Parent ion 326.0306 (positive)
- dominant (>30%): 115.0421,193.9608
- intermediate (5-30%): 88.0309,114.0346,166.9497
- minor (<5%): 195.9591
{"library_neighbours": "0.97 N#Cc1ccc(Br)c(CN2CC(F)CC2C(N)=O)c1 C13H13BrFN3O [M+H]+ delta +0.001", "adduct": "[M+H]+", "neutral_mass": "325.0226", "formula": "C13H13BrFN3O", "fragments": "115.0421 C8H5N+; 114.0346 C5H5FNO+", "groups": "amide; tertiary amine; nitrile; benzene ring; pyrrolidine; aryl bromide", "smiles": "C1C(F)CC(C(N)=O)N1Cc1ccc(C#N)cc1Br", "instrument": "Bruker timsTOF Pro 2", "collision_energy": "60 eV", "ccs": "163.7"}
